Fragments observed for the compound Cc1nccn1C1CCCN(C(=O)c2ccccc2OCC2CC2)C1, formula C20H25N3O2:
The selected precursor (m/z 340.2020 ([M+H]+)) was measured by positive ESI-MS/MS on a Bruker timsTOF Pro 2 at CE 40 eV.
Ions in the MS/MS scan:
up to 5%: 93.034 [C6H5O+]; 107.050 [C7H7O+]; 116.063 [C9H8+]; 119.050 [C8H7O+]; 131.050 [C9H7O+]; 131.086 [C10H11+]; 133.065 [C9H9O+]; 147.045 [C9H7O2+]; 204.103 [C12H14NO2+] | 5 to 30%: 91.055 [C7H7+]; 119.086 [C9H11+]; 129.070 [C10H9+]; 133.029 [C8H5O2+]; 147.081 [C10H11O+]; 175.076 [C11H11O2+] | over 30%: 121.029 [C7H5O2+]
